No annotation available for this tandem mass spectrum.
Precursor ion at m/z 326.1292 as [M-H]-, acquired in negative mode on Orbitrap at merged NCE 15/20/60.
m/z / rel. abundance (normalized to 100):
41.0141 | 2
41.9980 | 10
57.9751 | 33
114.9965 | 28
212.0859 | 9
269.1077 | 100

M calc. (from [M-H]-): 326.1292 + 1.0073 = 327.1365 Da
19 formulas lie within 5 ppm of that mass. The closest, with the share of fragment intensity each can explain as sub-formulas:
C13H21N5O3S -0.1 ppm, 100%
C11H23F2N5S2 +0.6 ppm, 89%
C8H22ClN9OS +2.5 ppm, 100%
C10H22FN5O4S -3.6 ppm, 100%
Fragment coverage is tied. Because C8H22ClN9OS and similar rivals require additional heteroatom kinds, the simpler C13H21N5O3S is chosen (-0.1 ppm; RDBE 6).
Breaking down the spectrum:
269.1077 C11H17N4O2S-, loss of C2H3NO
212.0859 C9H14N3OS-, loss of C4H6N2O2
114.9965 C3H3N2OS-, loss of C10H17N3O2
57.9751 CNS-, loss of C12H20N4O3
41.9980 CNO-, loss of C12H20N4O2S; cyanate
Bond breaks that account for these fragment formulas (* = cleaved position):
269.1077 *NC(=O)CSc1nnc(CN2CCC(C)CC2)o1
212.0859 *Sc1nnc(CN2CCC(C)CC2)o1
The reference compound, C1CN(Cc2nnc(SCC(=O)NC(=O)NC)o2)CCC1C, has the formula C13H21N5O3S.
